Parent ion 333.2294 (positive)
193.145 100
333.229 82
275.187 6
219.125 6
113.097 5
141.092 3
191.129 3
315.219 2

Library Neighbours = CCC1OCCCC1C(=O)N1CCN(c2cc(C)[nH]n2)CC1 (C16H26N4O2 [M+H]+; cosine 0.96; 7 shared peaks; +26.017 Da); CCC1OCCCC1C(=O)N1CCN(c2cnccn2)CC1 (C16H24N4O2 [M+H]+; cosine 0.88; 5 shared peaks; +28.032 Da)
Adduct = [M+H]+
Neutral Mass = 332.2212
Candidate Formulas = C18H28N4O2 (+2.7 ppm), C13H29ClN8 (+5.3 ppm), C11H25FN10O (+7.3 ppm); 14 CHNOPSFCl formulas within 10 ppm
Formula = C18H28N4O2
Fragments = 275.187 C15H23N4O+; 219.125 C11H15N4O+; 193.145 C10H17N4+; 141.092 C8H13O2+; 113.097 C7H13O+
Rdbe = 7
Smiles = CCC1OCCCC1C(=O)N1CCN(c2cc(C3CC3)n[nH]2)CC1
Instrument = Bruker timsTOF Pro 2
Collision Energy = 20 eV
Ccs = 185.8
